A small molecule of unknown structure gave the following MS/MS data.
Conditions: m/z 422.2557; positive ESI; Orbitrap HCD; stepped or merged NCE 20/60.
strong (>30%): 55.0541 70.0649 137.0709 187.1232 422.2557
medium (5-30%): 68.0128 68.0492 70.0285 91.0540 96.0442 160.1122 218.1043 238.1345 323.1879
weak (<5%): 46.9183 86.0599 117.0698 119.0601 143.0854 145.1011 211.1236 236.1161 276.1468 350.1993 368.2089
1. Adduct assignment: [M+H]+
2. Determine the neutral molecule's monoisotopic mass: 421.2478
3. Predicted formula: C24H31N5O2
4. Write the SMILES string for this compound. O=C(NCC1CC1)c1cc(N2CCC(O)C2)nc(N2CCCC(c3ccccc3)C2)n1
